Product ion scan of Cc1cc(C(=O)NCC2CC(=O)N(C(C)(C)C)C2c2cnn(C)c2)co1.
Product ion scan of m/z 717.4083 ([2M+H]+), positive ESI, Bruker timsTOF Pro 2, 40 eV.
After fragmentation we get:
ProductMz|Relative intensity
166.098|9
178.098|68
221.093|3
222.161|47
234.161|100
286.119|4
303.147|5
359.209|44
CCS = 276.9
